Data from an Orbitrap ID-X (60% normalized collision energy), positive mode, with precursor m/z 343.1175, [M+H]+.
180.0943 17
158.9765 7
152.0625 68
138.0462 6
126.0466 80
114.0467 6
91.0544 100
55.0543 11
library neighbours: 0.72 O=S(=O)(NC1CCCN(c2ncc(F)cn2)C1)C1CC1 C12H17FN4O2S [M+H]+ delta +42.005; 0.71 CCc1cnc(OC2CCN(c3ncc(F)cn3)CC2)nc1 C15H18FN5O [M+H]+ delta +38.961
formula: C15H14F4N4O
smiles: Fc1cnc(N2CCC(COc3cccc(C(F)(F)F)n3)C2)nc1
name: 5-fluoro-2-[3-({[6-(trifluoromethyl)pyridin-2-yl]oxy}methyl)pyrrolidin-1-yl]pyrimidine
